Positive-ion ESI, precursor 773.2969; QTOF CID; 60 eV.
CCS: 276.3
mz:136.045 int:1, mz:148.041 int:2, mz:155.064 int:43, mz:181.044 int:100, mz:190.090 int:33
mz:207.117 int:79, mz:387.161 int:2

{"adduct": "[2M+H]+", "formula": "C16H26N4O3S2", "fragments": "190.090 C8H16NO2S+, 181.044 C8H9N2OS+, 155.064 C7H11N2S+", "smiles": "CCCS(=O)(=O)N1CCC(NC(=O)Nc2nc3c(s2)CCCC3)CC1"}
